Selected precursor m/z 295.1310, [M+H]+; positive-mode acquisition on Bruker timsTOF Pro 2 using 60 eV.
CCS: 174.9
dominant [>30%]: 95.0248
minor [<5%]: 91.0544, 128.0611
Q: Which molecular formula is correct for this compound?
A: C15H14N6O
Q: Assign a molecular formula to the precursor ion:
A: C15H15N6O+
Q: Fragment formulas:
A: 95.0248 C4H3N2O+
Q: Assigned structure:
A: n1[nH]ccc1C(=O)N1CC(n2cc(-c3ccccc3)nn2)C1
Q: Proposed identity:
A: 4-phenyl-1-[1-(1H-pyrazole-3-carbonyl)azetidin-3-yl]-1H-1,2,3-triazole
